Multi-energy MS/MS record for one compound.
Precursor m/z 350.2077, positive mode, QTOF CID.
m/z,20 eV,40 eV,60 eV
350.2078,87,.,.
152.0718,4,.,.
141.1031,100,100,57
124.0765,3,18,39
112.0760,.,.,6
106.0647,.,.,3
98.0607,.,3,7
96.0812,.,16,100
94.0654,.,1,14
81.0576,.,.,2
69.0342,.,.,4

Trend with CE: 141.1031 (C7H13N2O+) dominant early, 96.0812 (C6H10N+) dominant late.
1. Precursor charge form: [M+H]+
2. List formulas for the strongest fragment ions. 141.1031 C7H13N2O+, 124.0765 C7H10NO+, 96.0812 C6H10N+, 94.0654 C6H8N+
3. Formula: C18H27N3O4
4. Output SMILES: COc1ccc(CCNC(=O)C(C)N2CCC(C(N)=O)C2)cc1OC
